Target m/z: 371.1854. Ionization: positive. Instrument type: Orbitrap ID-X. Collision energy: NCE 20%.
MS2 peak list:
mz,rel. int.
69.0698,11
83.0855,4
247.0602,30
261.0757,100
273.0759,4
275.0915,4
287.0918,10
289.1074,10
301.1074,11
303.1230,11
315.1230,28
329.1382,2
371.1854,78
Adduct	[M+H]+
Neutral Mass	370.1780
Precursor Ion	C22H27O5+
Fragments	315.1230 C18H19O5+; 261.0757 C14H13O5+; 247.0602 C13H11O5+
Diagnostic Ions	69.0698 = prenyl cation
Formula	C22H26O5
Rdbe	10
Class	Naphthofurans
Groups	ketone, phenol, methoxy, benzene ring, prenyl
Name	Furaquinocin C
Smiles	COC1=C(C)C(=O)c2c(cc(O)c3c2OC(C)C3(C)CCC=C(C)C)C1=O
